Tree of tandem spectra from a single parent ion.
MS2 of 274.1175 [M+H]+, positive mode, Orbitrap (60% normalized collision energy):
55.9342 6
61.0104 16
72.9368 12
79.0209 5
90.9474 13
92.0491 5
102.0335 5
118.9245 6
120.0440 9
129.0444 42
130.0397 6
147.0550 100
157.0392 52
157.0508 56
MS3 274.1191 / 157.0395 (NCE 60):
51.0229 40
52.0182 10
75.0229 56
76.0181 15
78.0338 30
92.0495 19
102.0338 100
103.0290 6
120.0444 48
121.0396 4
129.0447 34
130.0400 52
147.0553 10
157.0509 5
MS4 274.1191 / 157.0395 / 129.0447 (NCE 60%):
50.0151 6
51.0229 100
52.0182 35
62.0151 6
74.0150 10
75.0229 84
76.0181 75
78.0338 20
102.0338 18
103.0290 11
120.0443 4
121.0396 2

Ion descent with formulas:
C14H16N3O3+, minus C5H11NO2 gives C9H5N2O+, minus CO gives C8H5N2+
Question: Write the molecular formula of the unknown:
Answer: C14H15N3O3
Question: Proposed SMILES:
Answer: O=C(O)CCCCNC(=O)c1ccc2nccnc2c1
